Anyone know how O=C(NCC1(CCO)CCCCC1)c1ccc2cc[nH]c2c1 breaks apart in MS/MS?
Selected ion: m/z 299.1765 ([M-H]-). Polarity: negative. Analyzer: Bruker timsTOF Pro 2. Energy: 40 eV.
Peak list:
masses = [115.042, 116.050, 141.045, 143.036, 159.056, 171.056, 252.141, 269.166, 281.167, 297.162, 299.178];
heights = [9, 60, 3, 2, 9, 100, 3, 17, 64, 9, 72];
annotation = ["C8H5N-", "C8H6N-", "C9H5N2-", "C9H5NO-", "C9H7N2O-", "C10H7N2O-", "C17H18NO-", "C17H21N2O-", "C18H21N2O-", "", "C18H23N2O2-"]
